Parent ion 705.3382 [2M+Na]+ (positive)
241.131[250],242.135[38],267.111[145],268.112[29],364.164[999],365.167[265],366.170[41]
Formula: C19H23N3O3
Structure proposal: O=C(CNC(=O)N1CCC(Cc2ccccc2)C1)NCc1ccco1
Instrument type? Bruker timsTOF Pro 2
Energy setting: 60 eV
Collision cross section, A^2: 249.0
